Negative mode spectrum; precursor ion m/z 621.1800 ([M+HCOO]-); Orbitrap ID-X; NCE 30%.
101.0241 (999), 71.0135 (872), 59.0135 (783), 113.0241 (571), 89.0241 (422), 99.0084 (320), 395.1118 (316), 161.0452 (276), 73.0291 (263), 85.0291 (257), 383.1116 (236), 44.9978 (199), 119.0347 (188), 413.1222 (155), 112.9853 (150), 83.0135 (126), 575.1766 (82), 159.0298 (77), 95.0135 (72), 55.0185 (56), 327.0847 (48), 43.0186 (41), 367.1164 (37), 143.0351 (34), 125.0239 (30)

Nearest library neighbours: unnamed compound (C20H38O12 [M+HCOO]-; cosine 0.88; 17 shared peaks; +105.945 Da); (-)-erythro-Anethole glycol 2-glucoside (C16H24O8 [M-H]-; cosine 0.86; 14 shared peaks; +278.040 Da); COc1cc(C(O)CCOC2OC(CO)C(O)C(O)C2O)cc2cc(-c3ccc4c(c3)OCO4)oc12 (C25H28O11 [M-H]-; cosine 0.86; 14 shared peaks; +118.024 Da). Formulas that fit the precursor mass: C24H40Cl2F2N2O3S2 (-1.3 ppm), C29H29F4N2O4P (+2.9 ppm), C28H32O13 (-4.3 ppm), C35H29ClF4O (-4.4 ppm); 370 CHNOPSFCl formulas within 5 ppm. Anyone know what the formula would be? C28H32O13. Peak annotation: 113.0241 C5H5O3-; 101.0241 C4H5O3-; 89.0241 C3H5O3-; 71.0135 C3H3O2-; 59.0135 C2H3O2-. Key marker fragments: 113.0241 = hexuronic-acid or hexose ring fragment, 59.0135 = acetate or sugar cross-ring ion. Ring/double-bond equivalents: 13. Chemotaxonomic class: Lignans, neolignans and related compounds > Lignan lactones > Podophyllotoxins. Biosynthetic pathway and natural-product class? Shikimates and Phenylpropanoids / Lignans / Arylnaphthalene and aryltetralin lignans. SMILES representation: COc1cc(C2c3cc4c(cc3C(OC3OC(CO)C(O)C(O)C3O)C3COC(=O)C23)OCO4)cc(OC)c1OC. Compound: Podophyllotoxin 4-O-glucoside. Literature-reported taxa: Sinopodophyllum hexandrum, Linum flavum, Linum catharticum and others.
